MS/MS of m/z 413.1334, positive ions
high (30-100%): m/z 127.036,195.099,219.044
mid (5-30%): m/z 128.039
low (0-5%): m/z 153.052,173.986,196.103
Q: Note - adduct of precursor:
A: [M+H]+
Q: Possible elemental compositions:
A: C19H22F2N2O4S (-1.7 ppm), C24H19F3O3 (-6.1 ppm), C16H26ClFN2O5S (+6.4 ppm); 205 CHNOPSFCl formulas within 10 ppm
Q: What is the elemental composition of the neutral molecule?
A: C19H22F2N2O4S
Q: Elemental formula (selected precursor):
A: C19H23F2N2O4S+
Q: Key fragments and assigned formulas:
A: 195.099 C12H13F2+, 173.986 C5H4NO4S+, 153.052 C9H7F2+, 127.036 C7H5F2+
Q: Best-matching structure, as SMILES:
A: CN(C)S(=O)(=O)c1ccc(C(=O)NC2(c3ccc(F)cc3F)CCCCC2)o1
Q: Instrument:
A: Bruker timsTOF Pro 2
Q: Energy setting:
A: stepped 20/40/60 eV
Q: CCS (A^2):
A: 203.3
